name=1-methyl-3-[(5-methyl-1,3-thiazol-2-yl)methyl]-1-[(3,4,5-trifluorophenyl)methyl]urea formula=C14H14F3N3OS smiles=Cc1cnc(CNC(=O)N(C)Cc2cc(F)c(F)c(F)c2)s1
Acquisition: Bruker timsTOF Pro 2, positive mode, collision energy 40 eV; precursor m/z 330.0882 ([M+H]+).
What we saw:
112.0221 100
145.0266 44 C7H4F3+
155.0281 6 C6H7N2OS+
114.0178 5
85.0108 3
CCS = 173.0
